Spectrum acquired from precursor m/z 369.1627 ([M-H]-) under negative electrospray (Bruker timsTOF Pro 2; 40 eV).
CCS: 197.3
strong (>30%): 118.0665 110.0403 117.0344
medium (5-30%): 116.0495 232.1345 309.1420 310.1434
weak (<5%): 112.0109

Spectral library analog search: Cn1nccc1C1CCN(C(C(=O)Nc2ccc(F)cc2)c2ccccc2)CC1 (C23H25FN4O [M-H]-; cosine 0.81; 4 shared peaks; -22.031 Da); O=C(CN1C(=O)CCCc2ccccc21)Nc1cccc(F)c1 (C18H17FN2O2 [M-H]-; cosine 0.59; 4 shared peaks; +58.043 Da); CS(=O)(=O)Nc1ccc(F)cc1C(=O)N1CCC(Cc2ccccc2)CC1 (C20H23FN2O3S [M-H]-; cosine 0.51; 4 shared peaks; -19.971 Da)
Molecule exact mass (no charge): 370.1693
From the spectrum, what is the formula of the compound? C21H23FN2O3
Determine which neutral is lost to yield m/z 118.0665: C13H14FNO3
SMILES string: CC(=O)OC1CCN(C(C(=O)Nc2ccc(F)cc2)c2ccccc2)CC1
